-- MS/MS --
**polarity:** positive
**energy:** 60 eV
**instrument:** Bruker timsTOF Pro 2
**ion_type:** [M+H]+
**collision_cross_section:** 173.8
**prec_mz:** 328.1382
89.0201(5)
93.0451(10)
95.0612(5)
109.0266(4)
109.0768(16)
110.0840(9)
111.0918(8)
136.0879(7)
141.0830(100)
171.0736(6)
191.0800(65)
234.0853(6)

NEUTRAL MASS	327.1307
PRECURSOR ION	C14H17F3N5O+
FRAGMENTS	191.0800 C8H10F3N2+; 111.0918 C6H11N2+; 93.0451 C5H5N2+
FORMULA	C14H16F3N5O
RDBE	8
GROUPS	amide; pyrazole; trifluoromethyl
SMILES	FC(F)(F)C(NC(=O)c1nccnc1C)c1c(C)nn(C)c1C
